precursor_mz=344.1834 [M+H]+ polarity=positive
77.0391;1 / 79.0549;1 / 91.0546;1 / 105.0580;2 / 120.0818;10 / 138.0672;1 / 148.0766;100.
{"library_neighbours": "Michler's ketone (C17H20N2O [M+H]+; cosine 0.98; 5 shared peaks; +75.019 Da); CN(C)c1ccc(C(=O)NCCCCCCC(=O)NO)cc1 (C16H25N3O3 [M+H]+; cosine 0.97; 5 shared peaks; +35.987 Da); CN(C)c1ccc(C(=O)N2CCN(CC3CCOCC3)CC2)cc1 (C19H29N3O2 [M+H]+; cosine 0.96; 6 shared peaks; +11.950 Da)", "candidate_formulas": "C16H21N7O2 (+1.3 ppm), C13H27F2N3O3S (+5.8 ppm), C18H27F2NOS (-5.9 ppm), C15H28F3NO2S (-9.2 ppm); 41 CHNOPSFCl formulas within 10 ppm", "formula": "C16H21N7O2", "rdbe": "10", "smiles": "CN(C)c1ccc(C(=O)N2CCN(C(=O)Cn3cnnn3)CC2)cc1", "instrument": "Bruker timsTOF Pro 2", "collision_energy": "40 eV", "ccs": "177.4"}
